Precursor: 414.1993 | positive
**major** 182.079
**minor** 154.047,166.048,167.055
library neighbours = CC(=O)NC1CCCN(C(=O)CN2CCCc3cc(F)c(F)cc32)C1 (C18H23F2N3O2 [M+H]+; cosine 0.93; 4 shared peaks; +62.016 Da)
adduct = [M+H]+
neutral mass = 413.1915
formula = C23H25F2N3O2
smiles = O=C(Nc1ccccc1)C1CCN(C(=O)CN2CCCc3cc(F)cc(F)c32)CC1
instrument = Bruker timsTOF Pro 2
collision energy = 40 eV
ccs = 193.4
